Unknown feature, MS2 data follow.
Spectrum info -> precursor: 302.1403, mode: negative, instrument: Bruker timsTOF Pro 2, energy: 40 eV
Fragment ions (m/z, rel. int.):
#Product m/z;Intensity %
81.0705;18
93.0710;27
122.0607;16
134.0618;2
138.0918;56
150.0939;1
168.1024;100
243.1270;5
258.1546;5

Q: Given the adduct [M-H]-, what is the neutral mass? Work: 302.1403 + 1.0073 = 303.1476 Da.
Neutral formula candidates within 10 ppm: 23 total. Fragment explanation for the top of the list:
C10H21N7O2S -0.6 ppm, 98%
C17H21NO4 +1.7 ppm, 98%
C14H22FNO5 -2.1 ppm, 100%
C12H22ClN5O2 +4.5 ppm, 98%
Tied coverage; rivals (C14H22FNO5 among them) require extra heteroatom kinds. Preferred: C17H21NO4, +1.7 ppm, RDBE 8.
Consistent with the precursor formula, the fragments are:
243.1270 C15H17NO2-, loss of C2H3O2
168.1024 C9H14NO2-, loss of C8H6O2
138.0918 C8H12NO-, loss of C9H8O3
122.0607 C7H8NO-, loss of C10H12O3
93.0710 C7H9-, loss of C10H11NO4
81.0705 C6H9-, loss of C11H11NO4
For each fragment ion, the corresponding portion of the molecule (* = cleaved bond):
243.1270 *c1ccc(CN(*)C(=O)C2CC23CCOCC3)cc1
168.1024 *N(C)C(=O)C1CC12CCOCC2
93.0710 *Cc1ccc(*)cc1
Output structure CN(Cc1ccc(C(=O)O)cc1)C(=O)C1CC12CCOCC2, formula C17H21NO4.
